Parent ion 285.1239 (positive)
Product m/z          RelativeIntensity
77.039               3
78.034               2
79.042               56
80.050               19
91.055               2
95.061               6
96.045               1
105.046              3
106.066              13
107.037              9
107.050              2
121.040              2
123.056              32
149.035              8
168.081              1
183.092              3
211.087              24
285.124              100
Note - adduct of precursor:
[M+H]+
What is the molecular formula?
C16H16N2O3
Molecular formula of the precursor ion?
C16H17N2O3+
Can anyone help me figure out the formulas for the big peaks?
211.087 C13H11N2O+; 123.056 C6H7N2O+; 106.066 C7H8N+; 80.050 C5H6N+; 79.042 C5H5N+
Tentative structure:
CC(C(=O)O)C(NC(=O)c1ccncc1)c1ccccc1
Which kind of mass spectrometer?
Bruker timsTOF Pro 2
CE:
20/40/60 eV combined
CCS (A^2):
174.0
